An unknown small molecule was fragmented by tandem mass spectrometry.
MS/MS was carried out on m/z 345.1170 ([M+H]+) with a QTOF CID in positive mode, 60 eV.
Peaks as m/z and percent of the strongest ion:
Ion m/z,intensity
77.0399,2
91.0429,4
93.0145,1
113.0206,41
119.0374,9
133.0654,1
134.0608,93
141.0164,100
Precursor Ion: C17H15F2N4O2+
Formula: C17H14F2N4O2
Rdbe: 12
Groups: amide, methoxy, benzene ring, aryl fluoride
Smiles: COc1ccc(-c2nc(CNC(=O)c3c(F)cccc3F)n[nH]2)cc1
